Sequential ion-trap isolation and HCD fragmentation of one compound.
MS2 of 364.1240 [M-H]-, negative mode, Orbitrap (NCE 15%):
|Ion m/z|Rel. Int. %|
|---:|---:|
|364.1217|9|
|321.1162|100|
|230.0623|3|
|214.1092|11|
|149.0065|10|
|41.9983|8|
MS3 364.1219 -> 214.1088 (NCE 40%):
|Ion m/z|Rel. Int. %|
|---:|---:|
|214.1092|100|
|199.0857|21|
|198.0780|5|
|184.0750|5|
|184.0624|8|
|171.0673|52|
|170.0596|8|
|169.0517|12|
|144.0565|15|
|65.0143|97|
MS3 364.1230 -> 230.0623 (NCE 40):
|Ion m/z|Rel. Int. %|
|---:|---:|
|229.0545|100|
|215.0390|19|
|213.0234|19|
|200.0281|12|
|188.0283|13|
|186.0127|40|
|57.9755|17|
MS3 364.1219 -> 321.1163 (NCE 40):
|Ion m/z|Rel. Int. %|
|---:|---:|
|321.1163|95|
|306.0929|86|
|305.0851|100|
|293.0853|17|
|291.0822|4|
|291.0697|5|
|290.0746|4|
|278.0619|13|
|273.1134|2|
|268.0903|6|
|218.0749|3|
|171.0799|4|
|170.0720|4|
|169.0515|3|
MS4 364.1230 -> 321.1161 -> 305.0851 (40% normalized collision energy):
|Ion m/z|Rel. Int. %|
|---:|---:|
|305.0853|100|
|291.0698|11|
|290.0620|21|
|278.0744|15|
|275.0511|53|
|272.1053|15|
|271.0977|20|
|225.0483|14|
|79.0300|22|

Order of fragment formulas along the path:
C19H18N5OS- -(CHNO)-> C18H17N4S- -(CH4)-> C17H13N4S-
formula: C19H19N5OS
smiles: c1cccc(C(Sc2nc(N(C)C)c(C#N)c(CC)c2C#N)C(N)=O)c1
